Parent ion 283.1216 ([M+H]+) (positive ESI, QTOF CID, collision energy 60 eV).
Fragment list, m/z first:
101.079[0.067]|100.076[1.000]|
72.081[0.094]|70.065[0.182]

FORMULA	C14H19ClN2O2
SMILES	O=C(CN1CCOCC1)NCCc1ccc(Cl)cc1
